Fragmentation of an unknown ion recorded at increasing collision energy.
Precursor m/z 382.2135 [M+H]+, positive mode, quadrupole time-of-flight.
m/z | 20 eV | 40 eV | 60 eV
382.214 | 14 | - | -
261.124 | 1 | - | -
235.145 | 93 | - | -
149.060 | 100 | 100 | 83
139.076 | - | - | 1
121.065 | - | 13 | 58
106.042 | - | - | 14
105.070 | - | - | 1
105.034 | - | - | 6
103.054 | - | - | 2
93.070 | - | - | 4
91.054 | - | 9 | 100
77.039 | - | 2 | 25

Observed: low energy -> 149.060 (C9H9O2+) base peak; high energy -> 91.054 (C7H7+) base peak.
- Formula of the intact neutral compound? C22H27N3O3
- Structural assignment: COc1cc(C(=O)N2CCN(C(=O)NCCc3ccccc3)CC2)ccc1C
